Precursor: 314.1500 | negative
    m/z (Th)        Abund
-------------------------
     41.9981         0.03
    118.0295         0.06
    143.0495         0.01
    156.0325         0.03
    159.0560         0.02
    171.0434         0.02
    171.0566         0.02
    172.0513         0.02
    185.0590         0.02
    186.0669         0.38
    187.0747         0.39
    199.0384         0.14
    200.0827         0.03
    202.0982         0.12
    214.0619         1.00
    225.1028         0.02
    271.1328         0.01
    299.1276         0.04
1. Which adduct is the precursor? [M-H]-
2. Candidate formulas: C13H25F3NO2P (-0.7 ppm), C12H21F4N3O2 (+0.9 ppm), C14H25ClF3NO (-1.3 ppm), C17H21N3O3 (-3.2 ppm), C9H23ClFN7O2 (-4.1 ppm); 16 CHNOPSFCl formulas within 5 ppm
3. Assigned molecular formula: C17H21N3O3
4. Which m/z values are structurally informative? 41.9981 = cyanate
5. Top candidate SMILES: COc1cccc(-c2cc(NC(=O)C3CCOCC3)n(C)n2)c1
6. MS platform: Orbitrap ID-X
7. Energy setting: NCE 60%
